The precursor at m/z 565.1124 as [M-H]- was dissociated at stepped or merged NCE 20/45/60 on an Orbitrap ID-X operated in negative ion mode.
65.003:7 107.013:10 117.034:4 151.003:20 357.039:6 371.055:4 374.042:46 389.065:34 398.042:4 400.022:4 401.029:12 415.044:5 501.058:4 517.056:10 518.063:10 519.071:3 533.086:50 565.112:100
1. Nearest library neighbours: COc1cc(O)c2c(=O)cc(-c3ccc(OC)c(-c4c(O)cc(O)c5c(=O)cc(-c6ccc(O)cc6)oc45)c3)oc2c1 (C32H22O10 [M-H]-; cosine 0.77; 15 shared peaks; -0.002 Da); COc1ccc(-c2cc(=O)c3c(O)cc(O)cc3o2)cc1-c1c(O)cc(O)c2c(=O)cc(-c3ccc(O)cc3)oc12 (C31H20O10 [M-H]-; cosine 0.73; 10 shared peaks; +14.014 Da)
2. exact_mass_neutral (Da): 566.1213
3. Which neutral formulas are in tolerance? C18H30ClF6N2O5PS (-1.6 ppm), C18H31ClF4O11S (-2.6 ppm), C20H29Cl2N6O7P (-2.8 ppm), C32H22O10 (-2.9 ppm); 419 CHNOPSFCl formulas within 5 ppm
4. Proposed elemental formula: C32H22O10
5. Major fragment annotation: 533.086 C31H17O9-, 518.063 C30H14O9-, 517.056 C30H13O9-, 415.044 C23H11O8-, 151.003 C7H3O4-
6. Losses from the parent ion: CH4O (methanol) to 533.086
7. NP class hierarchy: Shikimates and Phenylpropanoids; Flavonoids
8. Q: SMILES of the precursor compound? COc1ccc(-c2cc(=O)c3c(O)cc(O)c(-c4cc(-c5cc(=O)c6c(O)cc(O)cc6o5)ccc4OC)c3o2)cc1
9. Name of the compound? Isoginkgetin
10. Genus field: Ginkgo
